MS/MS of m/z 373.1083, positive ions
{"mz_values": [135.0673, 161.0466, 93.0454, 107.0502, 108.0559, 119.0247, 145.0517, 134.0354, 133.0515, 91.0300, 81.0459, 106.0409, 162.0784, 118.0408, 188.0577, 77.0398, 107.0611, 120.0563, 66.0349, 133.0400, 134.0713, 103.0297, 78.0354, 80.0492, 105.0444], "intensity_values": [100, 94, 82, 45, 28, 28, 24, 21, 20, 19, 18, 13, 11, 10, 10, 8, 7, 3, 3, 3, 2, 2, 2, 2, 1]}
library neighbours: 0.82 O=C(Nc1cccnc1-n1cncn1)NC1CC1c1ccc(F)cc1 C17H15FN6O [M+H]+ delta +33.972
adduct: [M+H]+
candidate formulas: C10H21ClF4N4O2S (+0.1 ppm), C16H16N6O3S (+1.5 ppm), C17H22Cl2F4 (-6.6 ppm), C13H26Cl2N4S2 (+9.2 ppm); 141 CHNOPSFCl formulas within 10 ppm
formula: C16H16N6O3S
diagnostic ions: 77.0398 = phenyl
rdbe: 12
smiles: CS(=O)(=O)c1ccc(CNC(=O)Nc2cccnc2-n2cncn2)cc1
instrument: Bruker timsTOF Pro 2
collision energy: 60 eV
ccs: 174.0
